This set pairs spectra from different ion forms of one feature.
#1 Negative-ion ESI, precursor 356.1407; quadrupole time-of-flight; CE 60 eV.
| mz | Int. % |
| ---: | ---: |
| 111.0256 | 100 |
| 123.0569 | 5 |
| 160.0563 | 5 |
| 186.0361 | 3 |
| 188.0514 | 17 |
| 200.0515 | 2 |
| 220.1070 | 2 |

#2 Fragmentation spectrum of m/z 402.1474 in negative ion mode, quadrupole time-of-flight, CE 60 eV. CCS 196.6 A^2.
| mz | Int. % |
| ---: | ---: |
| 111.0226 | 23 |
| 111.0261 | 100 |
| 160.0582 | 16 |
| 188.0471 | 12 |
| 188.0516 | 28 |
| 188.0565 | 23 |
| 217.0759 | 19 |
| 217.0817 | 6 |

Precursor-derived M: 357.1480 from 356.1407 as [M-H]-, 357.1492 from 402.1474 as [M+HCOO]-.
Give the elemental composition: C19H20FN3O3
List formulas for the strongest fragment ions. from the [M-H]- precursor, 188.0514 C11H7FNO-; 160.0563 C10H7FN-; 123.0569 C6H7N2O-; 111.0256 C6H4FO-
Name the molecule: 1-acetyl-N-{[2-(4-fluorophenoxy)pyridin-4-yl]methyl}pyrrolidine-2-carboxamide
In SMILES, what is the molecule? CC(=O)N1CCCC1C(=O)NCc1ccnc(Oc2ccc(F)cc2)c1
